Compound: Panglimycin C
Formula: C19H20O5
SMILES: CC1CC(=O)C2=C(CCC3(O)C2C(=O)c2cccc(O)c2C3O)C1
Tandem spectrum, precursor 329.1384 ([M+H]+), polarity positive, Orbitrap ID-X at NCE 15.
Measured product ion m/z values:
big peaks: 311.1281 | mid-size peaks: 293.1178, 329.1388 | small peaks: 267.1381
